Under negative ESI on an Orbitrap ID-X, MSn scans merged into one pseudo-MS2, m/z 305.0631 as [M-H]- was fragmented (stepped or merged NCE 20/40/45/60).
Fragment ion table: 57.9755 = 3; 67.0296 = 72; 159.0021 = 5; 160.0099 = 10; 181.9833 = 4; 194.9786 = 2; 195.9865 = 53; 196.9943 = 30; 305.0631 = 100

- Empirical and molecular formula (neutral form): C14H15ClN4S
- Present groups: benzene ring; imidazole; thiazole; aryl chloride
- In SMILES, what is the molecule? n1ccn(CCCNc2nc3c(C)cc(Cl)cc3s2)c1
